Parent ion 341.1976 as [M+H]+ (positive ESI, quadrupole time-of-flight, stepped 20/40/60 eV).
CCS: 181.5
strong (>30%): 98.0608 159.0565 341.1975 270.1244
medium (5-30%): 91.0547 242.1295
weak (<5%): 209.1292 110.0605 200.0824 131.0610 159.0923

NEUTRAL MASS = 340.1899
FORMULA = C19H24N4O2
SMILES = Cc1cccc(-c2noc(C3CCN(C(=O)N4CCCC4)CC3)n2)c1
